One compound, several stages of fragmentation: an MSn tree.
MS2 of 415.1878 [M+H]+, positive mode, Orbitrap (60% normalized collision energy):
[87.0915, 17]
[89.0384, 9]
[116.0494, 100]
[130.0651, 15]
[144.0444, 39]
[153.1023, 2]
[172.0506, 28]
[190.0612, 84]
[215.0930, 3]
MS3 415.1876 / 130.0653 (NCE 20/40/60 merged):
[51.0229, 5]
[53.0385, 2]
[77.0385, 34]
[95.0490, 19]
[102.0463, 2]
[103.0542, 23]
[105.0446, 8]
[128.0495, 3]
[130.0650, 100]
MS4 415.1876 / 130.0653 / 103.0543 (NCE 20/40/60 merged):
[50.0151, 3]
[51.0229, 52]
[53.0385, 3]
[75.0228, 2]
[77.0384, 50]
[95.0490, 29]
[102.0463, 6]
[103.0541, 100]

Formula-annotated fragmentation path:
C23H23N6O2+, minus C14H15N5O2 gives C9H8N+, minus CHN gives C8H7+
Question: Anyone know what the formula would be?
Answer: C23H22N6O2
Question: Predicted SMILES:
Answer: O=C(Cc1c[nH]c2ccccc12)N1CCN(C(=O)c2cc(-c3ccncc3)n[nH]2)CC1
Question: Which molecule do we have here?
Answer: 2-(1H-INDOL-3-YL)-1-{4-[5-(PYRIDIN-4-YL)-1H-PYRAZOLE-3-CARBONYL]PIPERAZIN-1-YL}ETHAN-1-ONE
